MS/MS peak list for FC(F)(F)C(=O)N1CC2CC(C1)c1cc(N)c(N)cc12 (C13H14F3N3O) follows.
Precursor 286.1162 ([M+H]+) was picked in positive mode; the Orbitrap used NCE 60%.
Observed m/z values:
# m/e rel_int label
173.1073 0.24 C11H13N2+
158.0837 0.28 C10H10N2+
156.0806 1.00 C11H10N+
145.0759 0.07 C9H9N2+
144.0806 0.24 C10H10N+
143.0727 0.06 C10H9N+
142.0650 0.21 C10H8N+
130.0650 0.07 C9H8N+
129.0697 0.53 C10H9+
128.0619 0.09
115.0541 0.05 C9H7+
